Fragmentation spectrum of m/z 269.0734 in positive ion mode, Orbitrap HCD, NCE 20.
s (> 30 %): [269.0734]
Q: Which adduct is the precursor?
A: [M+H]+
Q: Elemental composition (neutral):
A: C12H10F2N2O3
Q: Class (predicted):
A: Organoheterocyclic compounds > Diazines > Pyridazines and derivatives
Q: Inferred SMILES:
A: FC(F)Oc1ccc(-c2ccc(=O)[nH]n2)cc1OC
Q: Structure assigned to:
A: zardaverine
